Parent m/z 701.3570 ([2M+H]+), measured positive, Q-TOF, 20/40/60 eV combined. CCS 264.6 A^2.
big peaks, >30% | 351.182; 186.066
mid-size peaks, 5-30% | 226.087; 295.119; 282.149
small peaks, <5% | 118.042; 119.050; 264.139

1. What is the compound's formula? C20H22N4O2
2. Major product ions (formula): 351.182 C20H23N4O2+, 295.119 C16H15N4O2+, 282.149 C18H20NO2+, 226.087 C14H12NO2+, 186.066 C10H8N3O+
3. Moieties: amide; phenol; benzene ring
4. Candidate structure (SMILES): CC(C)(C)c1ccc(O)c(NC(=O)c2cccc(Cn3cncn3)c2)c1
